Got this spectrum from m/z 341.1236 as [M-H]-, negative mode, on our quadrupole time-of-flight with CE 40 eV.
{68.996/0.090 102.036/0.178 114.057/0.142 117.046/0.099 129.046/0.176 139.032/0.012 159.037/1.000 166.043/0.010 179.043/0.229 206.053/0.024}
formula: C15H17F3N4O2
precursor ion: C15H16F3N4O2-
fragments: 114.057 C5H8NO2-; 68.996 CF3-
smiles: CC(C)(CO)NC(=O)Nc1cnn(-c2ccccc2)c1C(F)(F)F
